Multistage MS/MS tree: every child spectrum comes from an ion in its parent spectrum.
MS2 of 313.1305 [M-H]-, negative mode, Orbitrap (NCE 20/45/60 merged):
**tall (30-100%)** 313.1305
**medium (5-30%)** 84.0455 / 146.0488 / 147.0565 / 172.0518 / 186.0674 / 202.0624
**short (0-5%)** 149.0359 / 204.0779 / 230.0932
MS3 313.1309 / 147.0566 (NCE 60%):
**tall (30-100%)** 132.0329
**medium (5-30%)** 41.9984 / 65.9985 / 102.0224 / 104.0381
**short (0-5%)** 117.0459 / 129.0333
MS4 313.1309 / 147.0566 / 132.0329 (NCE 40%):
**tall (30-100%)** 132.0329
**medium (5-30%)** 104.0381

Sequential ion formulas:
C16H17N4O3-, minus C8H10N2O2 gives C8H7N2O-, minus CH3 gives C7H4N2O-
Formula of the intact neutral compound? C16H18N4O3
Which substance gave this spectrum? N-[(3-ethyl-1,2-oxazol-4-yl)methyl]-N,3-dimethyl-2-oxo-2,3-dihydro-1H-1,3-benzodiazole-5-carboxamide
What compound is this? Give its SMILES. CCc1nocc1CN(C)C(=O)c1ccc2[nH]c(=O)n(C)c2c1
